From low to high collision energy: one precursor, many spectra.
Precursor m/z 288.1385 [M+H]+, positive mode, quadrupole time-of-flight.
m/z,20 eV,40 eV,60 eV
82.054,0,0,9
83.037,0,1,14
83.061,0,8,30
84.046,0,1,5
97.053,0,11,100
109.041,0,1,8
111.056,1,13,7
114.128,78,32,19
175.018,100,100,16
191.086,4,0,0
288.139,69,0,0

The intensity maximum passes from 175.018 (C5H7N2O3S+) at low energy to 97.053 (C5H7NO+) at high energy.
Q: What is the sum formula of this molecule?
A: C12H21N3O3S
Q: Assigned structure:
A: CCC1CCN(S(=O)(=O)NCc2ocnc2C)CC1
